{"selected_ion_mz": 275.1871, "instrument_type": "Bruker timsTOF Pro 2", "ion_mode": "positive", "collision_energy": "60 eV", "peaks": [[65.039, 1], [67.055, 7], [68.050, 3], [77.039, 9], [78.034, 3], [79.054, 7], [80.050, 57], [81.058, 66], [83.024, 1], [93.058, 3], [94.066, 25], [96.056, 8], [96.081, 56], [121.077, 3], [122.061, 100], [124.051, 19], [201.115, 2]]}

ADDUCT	[M+H]+
NEUTRAL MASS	274.1794
CANDIDATE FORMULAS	C15H22N4O (+1.7 ppm), C15H30S2 (+3.4 ppm), C13H27N2O2P (-4.3 ppm), C8H19FN10 (+7.3 ppm); 8 CHNOPSFCl formulas within 10 ppm
FORMULA	C15H22N4O
FRAGMENTS	122.061 C7H8NO+; 81.058 C5H7N+; 80.050 C5H6N+
SMILES	CCC(C)n1nc(NC(=O)c2ccc(C)n2C)cc1C
